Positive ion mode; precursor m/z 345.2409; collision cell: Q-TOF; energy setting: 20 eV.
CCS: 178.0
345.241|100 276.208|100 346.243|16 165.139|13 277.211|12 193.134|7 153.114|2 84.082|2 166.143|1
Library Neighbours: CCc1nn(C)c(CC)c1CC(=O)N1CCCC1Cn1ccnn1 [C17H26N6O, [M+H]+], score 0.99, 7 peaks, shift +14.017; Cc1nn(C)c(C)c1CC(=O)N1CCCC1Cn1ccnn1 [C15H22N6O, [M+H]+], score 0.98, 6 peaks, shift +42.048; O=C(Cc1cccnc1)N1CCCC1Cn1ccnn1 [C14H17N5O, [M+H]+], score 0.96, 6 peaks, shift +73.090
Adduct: [M+H]+
Neutral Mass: 344.2325
Formula: C18H28N6O
Smiles: Cc1nn(CC(C)C)c(C)c1CC(=O)N1CCCC1Cn1ccnn1
